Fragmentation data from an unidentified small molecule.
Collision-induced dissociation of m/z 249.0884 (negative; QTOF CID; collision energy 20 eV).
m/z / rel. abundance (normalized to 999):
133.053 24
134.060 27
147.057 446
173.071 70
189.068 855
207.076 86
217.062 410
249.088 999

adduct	[M-H]-
neutral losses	CH4O (methanol) to 217.062
formula	C12H14N2O4
smiles	COC(=O)CNC(=O)c1ccc(NC(C)=O)cc1
